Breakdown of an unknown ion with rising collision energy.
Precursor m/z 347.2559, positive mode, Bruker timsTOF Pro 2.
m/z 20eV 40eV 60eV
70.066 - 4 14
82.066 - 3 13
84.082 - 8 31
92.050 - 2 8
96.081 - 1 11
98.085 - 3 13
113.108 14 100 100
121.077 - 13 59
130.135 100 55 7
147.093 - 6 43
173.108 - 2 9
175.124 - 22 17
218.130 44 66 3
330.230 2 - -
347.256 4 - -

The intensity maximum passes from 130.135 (C6H16N3+) at low energy to 113.108 (C6H13N2+) at high energy.
Adduct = [M+H]+
Formula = C18H30N6O
Smiles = Cc1ccc(N2CCC(NC(=O)N3CCN(C)CC3CN)CC2)nc1
